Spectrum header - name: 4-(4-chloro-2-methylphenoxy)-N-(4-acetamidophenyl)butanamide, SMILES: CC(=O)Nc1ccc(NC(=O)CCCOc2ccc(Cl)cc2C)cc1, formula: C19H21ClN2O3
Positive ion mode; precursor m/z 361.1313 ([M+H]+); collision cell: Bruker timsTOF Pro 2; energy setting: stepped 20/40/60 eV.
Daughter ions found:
107.0607 999
219.1136 943
151.0872 425
149.0715 200
109.0764 97
211.0530 49
80.0497 48
177.0663 34
177.1025 33
92.0496 31
69.0336 26
155.0263 25
CCS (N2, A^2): 197.0
